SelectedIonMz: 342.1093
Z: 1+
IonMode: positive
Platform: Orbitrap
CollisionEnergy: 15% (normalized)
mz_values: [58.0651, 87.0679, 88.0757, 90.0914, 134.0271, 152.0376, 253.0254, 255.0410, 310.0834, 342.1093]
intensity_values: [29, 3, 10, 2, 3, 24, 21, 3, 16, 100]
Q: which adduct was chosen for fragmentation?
[M+H]+
How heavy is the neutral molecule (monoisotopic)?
341.1021
Peak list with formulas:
310.0834 C11H15F3N3O2S+; 253.0254 C8H8F3N2O2S+; 152.0376 C4H10NO3S+; 88.0757 C4H10NO+; 58.0651 C3H8N+
Calculated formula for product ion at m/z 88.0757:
C4H10NO+
Which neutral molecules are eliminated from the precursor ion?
CH4O (methanol) to 310.0834
Which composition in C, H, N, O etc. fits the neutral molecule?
C12H18F3N3O3S
Resolved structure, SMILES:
CCNc1ncc(S(=O)(=O)N(C)CCOC)cc1C(F)(F)F
